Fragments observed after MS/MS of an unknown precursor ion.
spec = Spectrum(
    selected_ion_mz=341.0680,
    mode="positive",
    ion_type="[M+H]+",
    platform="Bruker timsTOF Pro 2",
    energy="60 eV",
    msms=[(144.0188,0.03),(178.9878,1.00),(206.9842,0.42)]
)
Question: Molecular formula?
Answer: C13H13ClF4N2O2
Question: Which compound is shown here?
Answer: 2-{[3-chloro-5-(trifluoromethyl)phenyl]formamido}-N-(2-fluoroethyl)propanamide
Question: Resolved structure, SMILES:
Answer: C(=O)(NCCF)C(C)NC(=O)c1cc(Cl)cc(C(F)(F)F)c1
